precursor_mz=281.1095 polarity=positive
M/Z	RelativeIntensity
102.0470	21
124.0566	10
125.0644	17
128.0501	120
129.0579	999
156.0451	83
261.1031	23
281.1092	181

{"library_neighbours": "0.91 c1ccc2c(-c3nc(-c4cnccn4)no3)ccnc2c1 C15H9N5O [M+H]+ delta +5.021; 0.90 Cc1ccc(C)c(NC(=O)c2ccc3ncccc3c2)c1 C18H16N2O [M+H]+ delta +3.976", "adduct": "[M+H]+", "neutral_mass": "280.1012", "formula": "C17H13FN2O", "groups": "amide, benzene ring, pyridine, aryl fluoride", "smiles": "Cc1ccc(F)c(NC(=O)c2ccc3ncccc3c2)c1", "instrument": "Bruker timsTOF Pro 2", "collision_energy": "40 eV", "ccs": "171.5"}
